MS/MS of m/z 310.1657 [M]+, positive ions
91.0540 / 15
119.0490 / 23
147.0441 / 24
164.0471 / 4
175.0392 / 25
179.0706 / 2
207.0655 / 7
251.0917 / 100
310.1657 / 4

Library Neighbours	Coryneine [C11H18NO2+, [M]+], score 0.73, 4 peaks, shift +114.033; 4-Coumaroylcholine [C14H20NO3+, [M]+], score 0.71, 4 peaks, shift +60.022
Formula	C16H24NO5+
Fragments	251.0917 C13H15O5+, 175.0392 C10H7O3+, 147.0441 C9H7O2+, 119.0490 C8H7O+, 91.0540 C7H7+
Neutral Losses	C3H9N (trimethylamine) to 251.0917
Np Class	Shikimates and Phenylpropanoids > Phenylpropanoids (C6-C3) > Cinnamic acids and derivatives
Name	sinapine iodide
Smiles	COc1cc(C=CC(=O)OCC[N+](C)(C)C)cc(OC)c1O
Main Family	Brassicaceae
Instrument	Orbitrap ID-X
Collision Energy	NCE 20/30/60 merged
